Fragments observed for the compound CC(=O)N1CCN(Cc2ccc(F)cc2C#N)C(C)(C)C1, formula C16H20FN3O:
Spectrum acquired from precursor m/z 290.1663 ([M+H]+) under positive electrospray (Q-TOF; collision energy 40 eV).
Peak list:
81.0709 4
96.0818 4
98.0975 38
107.0299 3
134.0407 62
140.1078 100
177.0830 13
219.0938 3
